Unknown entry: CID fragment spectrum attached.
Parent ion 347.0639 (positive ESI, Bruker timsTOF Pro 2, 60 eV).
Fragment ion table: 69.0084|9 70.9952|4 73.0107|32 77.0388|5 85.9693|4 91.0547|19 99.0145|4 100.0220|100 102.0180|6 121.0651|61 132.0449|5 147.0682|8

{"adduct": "[M+H]+", "neutral_mass": "346.0558", "precursor_ion": "C15H15N4O2S2+", "fragments": "121.0651 C8H9O+, 100.0220 C4H6NS+, 99.0145 C4H5NS+, 91.0547 C7H7+, 77.0388 C6H5+", "diagnostic_ions": "91.0547 = benzyl/tropylium, 77.0388 = phenyl", "formula": "C15H14N4O2S2", "rdbe": "11", "groups": "amide; methoxy; benzene ring; thiazole", "smiles": "COc1cccc(Cc2nnc(NC(=O)c3scnc3C)s2)c1"}
